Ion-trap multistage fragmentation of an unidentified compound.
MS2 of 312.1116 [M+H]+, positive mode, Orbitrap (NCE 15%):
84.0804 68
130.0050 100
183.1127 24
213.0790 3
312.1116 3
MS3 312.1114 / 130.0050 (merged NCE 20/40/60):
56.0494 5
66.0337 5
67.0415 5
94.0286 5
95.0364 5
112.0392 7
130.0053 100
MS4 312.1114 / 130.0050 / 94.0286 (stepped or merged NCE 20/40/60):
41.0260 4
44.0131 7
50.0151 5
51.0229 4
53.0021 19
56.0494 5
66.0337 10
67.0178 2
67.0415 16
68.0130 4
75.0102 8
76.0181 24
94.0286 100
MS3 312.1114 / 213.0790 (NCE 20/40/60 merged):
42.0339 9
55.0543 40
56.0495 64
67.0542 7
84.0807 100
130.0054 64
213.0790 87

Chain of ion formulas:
C14H19ClN3O3+, minus C9H14N2O2 gives C5H5ClNO+, minus ClH gives C5H4NO+
C14H19ClN3O3+, minus C4H5NO2 gives C10H14ClN2O+
1. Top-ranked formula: C14H18ClN3O3
2. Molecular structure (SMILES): CC(=O)NCC(=O)N1CCC(Oc2ccncc2Cl)CC1
